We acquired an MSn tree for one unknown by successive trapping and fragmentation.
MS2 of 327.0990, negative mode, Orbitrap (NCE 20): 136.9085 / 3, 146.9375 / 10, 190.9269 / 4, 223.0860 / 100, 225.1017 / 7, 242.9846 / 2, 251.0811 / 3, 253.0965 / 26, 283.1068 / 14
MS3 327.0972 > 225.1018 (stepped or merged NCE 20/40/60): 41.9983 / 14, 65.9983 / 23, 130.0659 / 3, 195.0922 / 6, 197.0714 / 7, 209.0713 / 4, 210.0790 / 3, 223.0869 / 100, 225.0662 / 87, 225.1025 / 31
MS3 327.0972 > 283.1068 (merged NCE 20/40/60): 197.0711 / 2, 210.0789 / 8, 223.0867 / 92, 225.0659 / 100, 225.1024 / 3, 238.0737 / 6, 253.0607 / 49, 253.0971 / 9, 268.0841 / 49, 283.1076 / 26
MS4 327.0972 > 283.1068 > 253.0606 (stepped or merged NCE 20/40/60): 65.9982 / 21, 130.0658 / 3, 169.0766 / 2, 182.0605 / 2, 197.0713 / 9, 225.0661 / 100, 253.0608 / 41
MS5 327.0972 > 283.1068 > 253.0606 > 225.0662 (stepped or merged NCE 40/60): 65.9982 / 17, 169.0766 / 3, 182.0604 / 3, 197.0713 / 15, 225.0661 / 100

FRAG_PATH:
C17H15N2O5- -(C3H2O4)-> C14H13N2O-
C17H15N2O5- -(CO2)-> C16H15N2O3- -(C2H6)-> C14H9N2O3- -(CO)-> C13H9N2O2-
Which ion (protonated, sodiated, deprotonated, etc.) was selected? [M-H]-
Formula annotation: C17H16N2O5
Superclass/class: Naphthyridines
Structure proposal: c1(OC)cc2nc(O)c3c(C)nc(C)c(C(=O)O)c3c2cc1OC
